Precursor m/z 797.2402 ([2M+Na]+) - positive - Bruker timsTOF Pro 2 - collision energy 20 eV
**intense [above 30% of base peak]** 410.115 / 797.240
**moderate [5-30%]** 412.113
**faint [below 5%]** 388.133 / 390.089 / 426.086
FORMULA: C19H21N3O4S
PRECURSOR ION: C38H42N6NaO8S2+
RDBE: 11
